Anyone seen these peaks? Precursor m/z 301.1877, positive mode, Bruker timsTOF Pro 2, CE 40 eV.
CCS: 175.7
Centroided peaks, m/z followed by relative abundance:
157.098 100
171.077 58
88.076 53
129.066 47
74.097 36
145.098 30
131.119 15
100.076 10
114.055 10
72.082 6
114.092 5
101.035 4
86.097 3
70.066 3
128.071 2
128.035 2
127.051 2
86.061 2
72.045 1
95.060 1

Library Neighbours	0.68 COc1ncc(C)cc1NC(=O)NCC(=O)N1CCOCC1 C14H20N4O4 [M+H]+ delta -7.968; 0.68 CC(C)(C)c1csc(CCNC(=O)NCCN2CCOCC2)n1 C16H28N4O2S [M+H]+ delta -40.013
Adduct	[M+H]+
Formula	C13H24N4O4
Smiles	CCN(CC)C(=O)CNC(=O)NCC(=O)N1CCOCC1
